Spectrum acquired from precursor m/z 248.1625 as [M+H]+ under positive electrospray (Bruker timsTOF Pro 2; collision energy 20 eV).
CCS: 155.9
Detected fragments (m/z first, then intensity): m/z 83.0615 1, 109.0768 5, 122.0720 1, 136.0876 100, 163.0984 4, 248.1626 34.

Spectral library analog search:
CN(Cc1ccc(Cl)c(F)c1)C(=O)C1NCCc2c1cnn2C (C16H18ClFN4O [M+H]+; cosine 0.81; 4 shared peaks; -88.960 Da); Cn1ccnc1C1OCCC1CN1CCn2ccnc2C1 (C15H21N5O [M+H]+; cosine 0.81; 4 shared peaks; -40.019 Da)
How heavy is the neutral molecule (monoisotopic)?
247.1545
What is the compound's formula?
C11H17N7
Enter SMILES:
CCCn1nnnc1CN1CCn2ccnc2C1
